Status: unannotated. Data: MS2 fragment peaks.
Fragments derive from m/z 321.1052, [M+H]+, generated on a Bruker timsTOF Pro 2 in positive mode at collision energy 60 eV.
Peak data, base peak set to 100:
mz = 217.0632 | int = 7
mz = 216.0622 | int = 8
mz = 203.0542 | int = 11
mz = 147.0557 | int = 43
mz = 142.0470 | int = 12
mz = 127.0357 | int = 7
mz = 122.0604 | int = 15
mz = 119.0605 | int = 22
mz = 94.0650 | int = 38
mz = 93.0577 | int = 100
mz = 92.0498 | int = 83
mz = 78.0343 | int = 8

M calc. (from [M+H]+): 321.1052 - 1.0073 = 320.0979 Da
Mass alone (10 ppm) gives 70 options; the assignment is C16H14F2N2O3, error +2.1 ppm, RDBE 10.
Interpretation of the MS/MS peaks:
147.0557 C8H7N2O+, loss of C8H8F2O2
119.0605 C7H7N2+, loss of C9H8F2O3
94.0650 C6H8N+, loss of C10H7F2NO3
93.0577 C6H7N+, loss of C10H8F2NO3
92.0498 C6H6N+, loss of C10H9F2NO3
Structure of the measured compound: methyl 2-(2,4-difluorophenyl)-2-[(5-methylpyridin-3-yl)formamido]acetate, C16H14F2N2O3, c1c(C)cncc1C(=O)NC(C(=O)OC)c1ccc(F)cc1F.
Closely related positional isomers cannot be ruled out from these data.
